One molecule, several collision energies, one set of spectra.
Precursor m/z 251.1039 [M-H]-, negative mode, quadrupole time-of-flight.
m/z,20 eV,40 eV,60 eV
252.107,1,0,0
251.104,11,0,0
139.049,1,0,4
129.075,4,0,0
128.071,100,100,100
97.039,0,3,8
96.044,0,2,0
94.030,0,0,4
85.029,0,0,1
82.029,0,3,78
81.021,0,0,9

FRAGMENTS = 128.071 C6H10NO2-, 82.029 C4H4NO-
FORMULA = C12H16N2O4
SMILES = Cc1cc(CC(=O)N2CCC(C)(C(=O)O)C2)no1
